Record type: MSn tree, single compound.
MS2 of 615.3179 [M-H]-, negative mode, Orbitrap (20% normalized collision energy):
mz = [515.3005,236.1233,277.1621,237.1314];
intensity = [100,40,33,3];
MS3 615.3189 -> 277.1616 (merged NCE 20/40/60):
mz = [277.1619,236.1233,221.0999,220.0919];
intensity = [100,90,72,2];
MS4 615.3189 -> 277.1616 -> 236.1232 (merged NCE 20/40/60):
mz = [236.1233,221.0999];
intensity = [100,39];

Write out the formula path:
C35H51O5S2- -(C18H26O4S)-> C17H25OS- -(C3H5)-> C14H20OS-
{"formula": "C35H52O5S2", "smiles": "CC(C)(Sc1cc(C(C)(C)C)c(O)c(C(C)(C)C)c1)Sc1cc(C(C)(C)C)c(OC(=O)CCC(=O)O)c(C(C)(C)C)c1", "name": "Succinobucol"}
